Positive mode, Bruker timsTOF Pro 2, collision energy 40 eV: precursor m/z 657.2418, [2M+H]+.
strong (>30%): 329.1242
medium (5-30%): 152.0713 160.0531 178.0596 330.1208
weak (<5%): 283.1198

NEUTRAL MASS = 328.1172
FORMULA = C16H16N4O4
FRAGMENTS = 329.1242 C16H17N4O4+; 178.0596 C8H8N3O2+; 152.0713 C8H10NO2+
NAME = 1-cyclopropyl-5-oxo-N-[4-(5-oxo-4,5-dihydro-1,2,4-oxadiazol-3-yl)phenyl]pyrrolidine-3-carboxamide
SMILES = C1C(=O)N(C2CC2)CC1C(=O)Nc1ccc(-c2noc(=O)[nH]2)cc1
